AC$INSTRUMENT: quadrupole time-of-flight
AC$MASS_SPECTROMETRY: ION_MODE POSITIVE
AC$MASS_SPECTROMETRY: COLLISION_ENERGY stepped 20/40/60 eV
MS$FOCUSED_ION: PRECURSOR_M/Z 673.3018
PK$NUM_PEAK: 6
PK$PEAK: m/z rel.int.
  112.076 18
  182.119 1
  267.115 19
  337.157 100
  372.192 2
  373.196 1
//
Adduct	[2M+H]+
Formula	C17H21FN2O4
Groups	carboxylic acid, amide, benzene ring, piperidine, aryl fluoride
Smiles	C1CN(C(=O)C(C)C)CCC1C(=O)Nc1ccc(C(=O)O)cc1F
Name	3-fluoro-4-[1-(2-methylpropanoyl)piperidine-4-amido]benzoic acid
